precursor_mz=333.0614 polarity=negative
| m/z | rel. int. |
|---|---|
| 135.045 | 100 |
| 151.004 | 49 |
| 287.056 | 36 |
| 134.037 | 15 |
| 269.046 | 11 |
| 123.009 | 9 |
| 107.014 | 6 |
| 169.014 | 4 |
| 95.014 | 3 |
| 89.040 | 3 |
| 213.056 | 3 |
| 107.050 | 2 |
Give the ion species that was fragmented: [M+HCOO]-. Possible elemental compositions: C9H5FN10O (0.0 ppm), C13H14F2O3S (+0.1 ppm), C15H12O6 (-0.7 ppm), C8H18ClFN4S2 (-4.7 ppm); 30 CHNOPSFCl formulas within 5 ppm. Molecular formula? C15H12O6. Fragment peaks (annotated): 287.056 C15H11O6-, 269.046 C15H9O5-, 151.004 C7H3O4-, 135.045 C8H7O2-, 134.037 C8H6O2-, 123.009 C6H3O3-, 107.014 C6H3O2-, 95.014 C5H3O2-. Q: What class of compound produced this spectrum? Flavonoids. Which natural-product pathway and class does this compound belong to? Shikimates and Phenylpropanoids > Flavonoids. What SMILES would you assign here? O=C1CC(c2ccc(O)c(O)c2)Oc2c1ccc(O)c2O. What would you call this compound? Isookanin. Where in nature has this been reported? Acacia papyrocarpa, Acacia melanoxylon, Acacia confusa. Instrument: Orbitrap ID-X, MSn scans merged into one pseudo-MS2. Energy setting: merged NCE 15/20/40/60.
